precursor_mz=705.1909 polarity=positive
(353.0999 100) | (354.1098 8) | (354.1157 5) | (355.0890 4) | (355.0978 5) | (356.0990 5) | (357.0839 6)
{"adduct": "[2M+H]+", "formula": "C16H20N2O3S2", "instrument": "Bruker timsTOF Pro 2", "collision_energy": "20 eV", "ccs": "237.8"}
